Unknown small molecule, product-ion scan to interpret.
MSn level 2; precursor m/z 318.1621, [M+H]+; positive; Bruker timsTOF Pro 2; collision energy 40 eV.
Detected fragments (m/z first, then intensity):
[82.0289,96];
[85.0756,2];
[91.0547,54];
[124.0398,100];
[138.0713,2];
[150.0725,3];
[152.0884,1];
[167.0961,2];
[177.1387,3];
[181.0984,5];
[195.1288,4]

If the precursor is [M+H]+, then M = 318.1621 - 1.0073 = 317.1548 Da.
Mass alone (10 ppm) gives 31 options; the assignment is C17H20FN3O2, error +2.7 ppm, RDBE 9.
Fragment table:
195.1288 C11H16FN2+, loss of C6H5NO2
181.0984 C9H13N2O2+, loss of C8H8FN
150.0725 C9H9FN+, loss of C8H12N2O2
124.0398 C6H6NO2+, loss of C11H15FN2
82.0289 C4H4NO+, loss of C13H17FN2O
Match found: C17H20FN3O2 / C(=O)(c1c(C)noc1C)N1CCCN(c2ccc(F)cc2)CC1
